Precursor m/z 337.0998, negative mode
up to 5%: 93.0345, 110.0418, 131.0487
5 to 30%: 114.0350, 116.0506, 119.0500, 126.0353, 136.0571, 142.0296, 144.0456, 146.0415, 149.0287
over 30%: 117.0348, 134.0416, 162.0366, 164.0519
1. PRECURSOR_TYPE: [M-H]-
2. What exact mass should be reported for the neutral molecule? 338.1067
3. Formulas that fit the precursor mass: C19H15FN2O3 (+1.2 ppm), C16H19ClF4O (+3.0 ppm), C19H18N2O2S (-5.4 ppm), C17H12F2N6 (-6.1 ppm); 80 CHNOPSFCl formulas within 10 ppm
4. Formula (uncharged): C19H15FN2O3
5. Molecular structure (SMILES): O=C1CC(C(=O)NCc2cc3ccccc3o2)c2ccc(F)cc2N1
6. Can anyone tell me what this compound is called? N-[(1-benzofuran-2-yl)methyl]-7-fluoro-2-oxo-1,2,3,4-tetrahydroquinoline-4-carboxamide
7. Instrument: Bruker timsTOF Pro 2
8. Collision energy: 60 eV
9. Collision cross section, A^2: 181.9
